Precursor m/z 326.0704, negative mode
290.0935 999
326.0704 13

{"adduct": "[M+Cl]-", "formula": "C17H13N3O2", "fragments": "290.0935 C17H12N3O2-", "neutral_losses": "ClH (hydrogen chloride) to 290.0935", "smiles": "O=C(NCc1nc2ccccc2[nH]1)c1coc2ccccc12", "instrument": "Orbitrap ID-X", "collision_energy": "NCE 15"}
